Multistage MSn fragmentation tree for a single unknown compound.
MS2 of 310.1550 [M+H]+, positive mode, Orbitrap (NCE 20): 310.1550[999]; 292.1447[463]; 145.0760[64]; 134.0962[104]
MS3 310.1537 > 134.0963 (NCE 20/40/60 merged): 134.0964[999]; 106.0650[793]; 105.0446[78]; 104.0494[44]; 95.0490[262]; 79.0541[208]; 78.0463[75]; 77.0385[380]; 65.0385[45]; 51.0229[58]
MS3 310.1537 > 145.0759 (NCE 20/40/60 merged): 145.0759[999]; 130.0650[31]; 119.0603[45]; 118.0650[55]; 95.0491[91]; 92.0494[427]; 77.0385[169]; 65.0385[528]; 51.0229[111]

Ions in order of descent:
C18H20N3O2+ -(C9H8N2O2)-> C9H12N+
C18H20N3O2+ -(C9H11NO2)-> C9H9N2+
1. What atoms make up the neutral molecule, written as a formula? C18H19N3O2
2. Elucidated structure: CCN(C(=O)Cn1c(CO)nc2ccccc21)c1ccccc1
